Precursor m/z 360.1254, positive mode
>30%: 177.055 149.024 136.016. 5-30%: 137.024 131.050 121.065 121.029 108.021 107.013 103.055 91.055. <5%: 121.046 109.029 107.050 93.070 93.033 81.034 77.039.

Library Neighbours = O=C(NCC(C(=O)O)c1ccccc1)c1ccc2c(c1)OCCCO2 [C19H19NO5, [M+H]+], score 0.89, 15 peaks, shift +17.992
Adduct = [M+H]+
Neutral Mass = 359.1169
Candidate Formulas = C19H18FNO5 (+3.4 ppm), C13H27Cl2N3O2S (-5.5 ppm), C12H15F2N7O4 (+7.7 ppm); 85 CHNOPSFCl formulas within 10 ppm
Formula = C19H18FNO5
Fragments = 137.024 C7H5O3+, 121.065 C8H9O+, 121.046 C8H6F+, 108.021 C6H4O2+, 107.013 C6H3O2+, 93.070 C7H9+, 93.033 C6H5O+, 77.039 C6H5+
Smiles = O=C(NCC(C(=O)O)c1ccc(F)cc1)c1cccc2c1OCCCO2
Name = 3-[(3,4-dihydro-2H-1,5-benzodioxepin-6-yl)formamido]-2-(4-fluorophenyl)propanoic acid
Instrument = Bruker timsTOF Pro 2
Collision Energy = 60 eV
Ccs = 178.2
